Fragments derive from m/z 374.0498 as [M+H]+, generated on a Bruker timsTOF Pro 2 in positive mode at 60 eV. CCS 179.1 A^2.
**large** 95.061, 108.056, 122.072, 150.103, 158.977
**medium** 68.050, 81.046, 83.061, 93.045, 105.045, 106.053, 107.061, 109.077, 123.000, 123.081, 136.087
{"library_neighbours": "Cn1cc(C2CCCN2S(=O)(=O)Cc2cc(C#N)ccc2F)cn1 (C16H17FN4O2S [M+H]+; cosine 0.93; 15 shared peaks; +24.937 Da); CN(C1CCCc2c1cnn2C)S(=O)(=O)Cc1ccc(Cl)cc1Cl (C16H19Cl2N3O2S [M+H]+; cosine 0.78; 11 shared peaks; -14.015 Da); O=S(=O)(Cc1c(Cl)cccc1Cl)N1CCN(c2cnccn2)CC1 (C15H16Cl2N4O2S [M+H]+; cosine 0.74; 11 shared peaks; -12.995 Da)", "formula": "C15H17Cl2N3O2S", "rdbe": "8", "groups": "sulfonamide; benzene ring; pyrrolidine; pyrazole; aryl chloride", "smiles": "Cn1cc(C2CCCN2S(=O)(=O)Cc2c(Cl)cccc2Cl)cn1", "name": "4-{1-[(2,6-dichlorophenyl)methanesulfonyl]pyrrolidin-2-yl}-1-methyl-1H-pyrazole"}
